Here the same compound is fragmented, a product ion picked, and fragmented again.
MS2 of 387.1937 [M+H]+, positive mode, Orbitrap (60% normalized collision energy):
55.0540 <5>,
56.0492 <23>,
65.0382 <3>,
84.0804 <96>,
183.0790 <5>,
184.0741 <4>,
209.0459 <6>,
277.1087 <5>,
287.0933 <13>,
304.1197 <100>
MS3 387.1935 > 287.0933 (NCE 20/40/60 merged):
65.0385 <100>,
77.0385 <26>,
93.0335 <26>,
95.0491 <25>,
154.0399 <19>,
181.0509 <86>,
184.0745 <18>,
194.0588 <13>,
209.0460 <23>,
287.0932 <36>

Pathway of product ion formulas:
C22H23N6O+ -(C5H12N2)-> C17H11N4O+
Formula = C22H22N6O
Class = Benzenoids > Benzene and substituted derivatives > Diphenylethers
Smiles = O(c1ccccc1)c1ccc(-c2nn(C3CCCNC3)c3ncnc(N)c23)cc1
Name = Btk inhibitor 1
